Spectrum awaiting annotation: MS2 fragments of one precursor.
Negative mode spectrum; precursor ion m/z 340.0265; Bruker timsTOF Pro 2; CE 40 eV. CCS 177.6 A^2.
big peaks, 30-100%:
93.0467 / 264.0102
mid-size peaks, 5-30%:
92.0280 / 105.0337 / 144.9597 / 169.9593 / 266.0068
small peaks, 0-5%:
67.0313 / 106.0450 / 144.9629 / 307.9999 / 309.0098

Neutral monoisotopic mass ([M-H]-): 340.0265 + 1.0073 = 341.0338 Da
Candidate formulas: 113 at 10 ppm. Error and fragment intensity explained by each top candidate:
C9H10ClF2N5O5 -0.2 ppm, 100%
C14H13Cl2N3O3 +1.1 ppm, 100%
C13H13ClN3O4P +1.6 ppm, 100%
C11H14Cl2FN3O4 -2.2 ppm, 100%
Fragment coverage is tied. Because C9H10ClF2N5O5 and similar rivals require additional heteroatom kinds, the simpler C14H13Cl2N3O3 is chosen (+1.1 ppm; RDBE 9).
Fragment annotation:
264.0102 C12H8Cl2N3-, loss of C2H4O3
169.9593 C7H2Cl2N-, loss of C7H10N2O3
93.0467 C5H5N2-, loss of C9H7Cl2NO3
The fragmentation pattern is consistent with COC(=O)C(NC(=O)c1ccnn1C)c1ccc(Cl)cc1Cl, formula C14H13Cl2N3O3.
